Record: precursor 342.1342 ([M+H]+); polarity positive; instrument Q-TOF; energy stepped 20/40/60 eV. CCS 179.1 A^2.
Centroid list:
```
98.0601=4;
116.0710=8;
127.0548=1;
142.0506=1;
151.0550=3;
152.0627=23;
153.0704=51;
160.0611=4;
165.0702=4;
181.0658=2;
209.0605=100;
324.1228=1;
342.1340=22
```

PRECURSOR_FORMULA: C19H20NO5+. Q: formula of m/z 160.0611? C6H10NO4+. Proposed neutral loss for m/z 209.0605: C5H11NO3. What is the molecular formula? C19H19NO5. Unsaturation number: 11. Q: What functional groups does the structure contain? amide; alcohol; benzene ring; piperidine; furan. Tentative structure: Cc1c(C(=O)N2CC(O)C(O)C(O)C2)oc2c1ccc1ccccc12.
